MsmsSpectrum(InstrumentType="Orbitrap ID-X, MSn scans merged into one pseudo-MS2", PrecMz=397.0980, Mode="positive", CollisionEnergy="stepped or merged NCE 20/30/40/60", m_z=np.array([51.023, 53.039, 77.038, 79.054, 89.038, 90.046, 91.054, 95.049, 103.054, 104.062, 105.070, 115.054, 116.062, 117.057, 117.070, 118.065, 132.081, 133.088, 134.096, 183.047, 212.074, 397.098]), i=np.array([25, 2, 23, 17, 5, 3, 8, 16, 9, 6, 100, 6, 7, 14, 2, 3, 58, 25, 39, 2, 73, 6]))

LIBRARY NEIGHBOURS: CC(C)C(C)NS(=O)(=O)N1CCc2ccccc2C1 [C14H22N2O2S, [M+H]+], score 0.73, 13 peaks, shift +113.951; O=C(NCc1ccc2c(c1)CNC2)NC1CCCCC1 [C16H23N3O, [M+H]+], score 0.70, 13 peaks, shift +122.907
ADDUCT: [M+H]+
NEUTRAL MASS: 396.0911
FORMULA: C18H21ClN2O4S
PRECURSOR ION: C18H22ClN2O4S+
DIAGNOSTIC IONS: 91.054 = benzyl/tropylium; 77.038 = phenyl
RDBE: 9
GROUPS: amide; methoxy; sulfonamide; benzene ring; aryl chloride
NAME: N-(3-chloro-4-methoxyphenyl)-2-[(methylsulfonyl)(2-phenylethyl)amino]acetamide
SMILES: COc1ccc(NC(=O)CN(CCc2ccccc2)S(C)(=O)=O)cc1Cl
